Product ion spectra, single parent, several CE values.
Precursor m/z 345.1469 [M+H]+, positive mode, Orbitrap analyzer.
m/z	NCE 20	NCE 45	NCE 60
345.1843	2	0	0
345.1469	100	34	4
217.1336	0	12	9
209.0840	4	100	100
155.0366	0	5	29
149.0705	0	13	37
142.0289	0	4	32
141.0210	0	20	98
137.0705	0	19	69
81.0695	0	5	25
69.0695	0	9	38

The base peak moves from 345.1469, C18H22ClN4O+, at the lowest energy to 209.0840, C11H14ClN2+, at the highest.
Question: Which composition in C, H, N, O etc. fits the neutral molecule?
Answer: C18H21ClN4O
Question: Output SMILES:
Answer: O=c1ccc(C2CC2)nn1CC1CCN(c2ccncc2Cl)CC1
